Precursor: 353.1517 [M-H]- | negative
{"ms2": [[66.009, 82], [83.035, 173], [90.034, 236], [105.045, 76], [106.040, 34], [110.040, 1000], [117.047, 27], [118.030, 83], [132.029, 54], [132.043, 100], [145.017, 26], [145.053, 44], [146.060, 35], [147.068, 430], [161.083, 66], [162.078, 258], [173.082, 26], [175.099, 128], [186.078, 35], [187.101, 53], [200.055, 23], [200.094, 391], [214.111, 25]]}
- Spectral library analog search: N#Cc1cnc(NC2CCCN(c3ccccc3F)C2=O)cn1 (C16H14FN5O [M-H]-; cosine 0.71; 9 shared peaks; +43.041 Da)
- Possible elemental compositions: C18H19FN6O (-4.1 ppm), C17H26ClF3O2 (+4.6 ppm), C21H23FN2S (+6.7 ppm); 65 CHNOPSFCl formulas within 10 ppm
- Formula: C18H19FN6O
- Resolved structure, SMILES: CCc1cc(NC2CCCN(c3ccccc3F)C2=O)n2ncnc2n1
- Instrument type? Bruker timsTOF Pro 2
- CE: 60 eV
- CCS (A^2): 197.4
